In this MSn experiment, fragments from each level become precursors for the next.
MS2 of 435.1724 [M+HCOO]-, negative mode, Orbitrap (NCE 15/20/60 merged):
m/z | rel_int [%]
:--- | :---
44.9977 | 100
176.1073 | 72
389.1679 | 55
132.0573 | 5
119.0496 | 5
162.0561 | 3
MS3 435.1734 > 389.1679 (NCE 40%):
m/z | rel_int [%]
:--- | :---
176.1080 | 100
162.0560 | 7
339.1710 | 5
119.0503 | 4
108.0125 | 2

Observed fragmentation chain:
C22H25F2N2O5- -(CH2O2)-> C21H23F2N2O3-
{"formula": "C21H24F2N2O3", "smiles": "C(=O)(NC(C)c1cccc(OC(F)F)c1)N1CCC(c2ccc(O)cc2)CC1"}
